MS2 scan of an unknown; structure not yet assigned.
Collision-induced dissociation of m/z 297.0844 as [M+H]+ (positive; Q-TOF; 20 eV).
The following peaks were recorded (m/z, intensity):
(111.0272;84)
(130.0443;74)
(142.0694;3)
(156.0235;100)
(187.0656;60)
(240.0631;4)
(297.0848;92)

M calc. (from [M+H]+): 297.0844 - 1.0073 = 296.0771 Da
Elemental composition C12H16N4OS2 (+1.9 ppm, RDBE 7), picked from 54 formulas within 10 ppm.
The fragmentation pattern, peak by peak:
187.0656 C6H11N4OS+, loss of C6H6S
156.0235 C5H6N3OS+, loss of C7H11NS
142.0694 C7H12NS+, loss of C5H5N3OS
130.0443 C4H8N3S+, loss of C8H9NOS
111.0272 C6H7S+, loss of C6H10N4OS
Fragment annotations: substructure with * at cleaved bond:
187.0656 *N(C)C(=O)Nc1nnc(CC)s1
156.0235 *C(=O)Nc1nnc(CC)s1
142.0694 *N(C)C(C)c1cccs1
130.0443 *Nc1nnc(CC)s1
Identity: 3-(5-ethyl-1,3,4-thiadiazol-2-yl)-1-methyl-1-[1-(thiophen-2-yl)ethyl]urea, C12H16N4OS2, structure CCc1nnc(NC(=O)N(C)C(C)c2cccs2)s1.
